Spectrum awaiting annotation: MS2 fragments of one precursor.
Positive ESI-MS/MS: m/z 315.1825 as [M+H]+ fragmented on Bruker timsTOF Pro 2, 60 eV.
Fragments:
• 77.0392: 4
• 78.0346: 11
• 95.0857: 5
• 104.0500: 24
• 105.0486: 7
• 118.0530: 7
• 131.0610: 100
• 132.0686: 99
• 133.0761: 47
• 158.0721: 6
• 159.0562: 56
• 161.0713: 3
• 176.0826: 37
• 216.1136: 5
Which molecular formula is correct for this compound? C17H22N4O2. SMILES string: Cc1cnc2cc(C(=O)NCC3CCC(C(N)=O)CC3)ccn12.
